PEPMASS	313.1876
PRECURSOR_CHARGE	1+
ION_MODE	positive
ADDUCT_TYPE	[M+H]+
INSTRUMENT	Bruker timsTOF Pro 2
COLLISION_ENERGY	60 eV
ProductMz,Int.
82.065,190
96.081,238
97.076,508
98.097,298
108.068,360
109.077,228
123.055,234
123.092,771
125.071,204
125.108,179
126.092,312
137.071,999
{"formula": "C14H24N4O4", "name": "3-{2-[3-ethyl-4-(2-methoxyethyl)piperazin-1-yl]-2-oxoethyl}-5-methyl-2,3-dihydro-1,3,4-oxadiazol-2-one", "smiles": "CCC1CN(C(=O)Cn2nc(C)oc2=O)CCN1CCOC"}
